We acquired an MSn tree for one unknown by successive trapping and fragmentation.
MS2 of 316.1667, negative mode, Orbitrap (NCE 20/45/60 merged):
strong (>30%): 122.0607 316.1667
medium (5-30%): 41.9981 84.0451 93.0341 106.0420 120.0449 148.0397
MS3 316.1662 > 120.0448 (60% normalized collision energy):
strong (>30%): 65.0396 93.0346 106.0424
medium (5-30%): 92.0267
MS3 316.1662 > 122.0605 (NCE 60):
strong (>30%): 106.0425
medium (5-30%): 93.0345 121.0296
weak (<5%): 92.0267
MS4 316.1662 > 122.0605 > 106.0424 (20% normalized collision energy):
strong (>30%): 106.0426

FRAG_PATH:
C17H22N3O3- -(C10H16N2O2)-> C7H6NO-
C17H22N3O3- -(C10H14N2O2)-> C7H8NO- -(H2N)-> C7H6O-
Adduct: [M-H]-
Formula: C17H23N3O3
Smiles: O=C(NCc1cccc(O)c1)NC1CCN(C(=O)C2CC2)CC1
